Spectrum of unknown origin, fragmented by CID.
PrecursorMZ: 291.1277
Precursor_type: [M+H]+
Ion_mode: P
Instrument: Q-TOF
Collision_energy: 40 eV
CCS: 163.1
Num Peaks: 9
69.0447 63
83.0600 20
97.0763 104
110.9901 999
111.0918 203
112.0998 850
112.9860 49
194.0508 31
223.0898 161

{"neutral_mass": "290.1201", "fragments": "112.0998 C6H12N2+, 111.0918 C6H11N2+, 110.9901 C5H3OS+", "formula": "C14H18N4OS", "groups": "amide, tertiary amine, piperazine, thiophene, imidazole", "smiles": "CCN1CCN(C(=O)c2cccs2)CC1c1ncc[nH]1"}
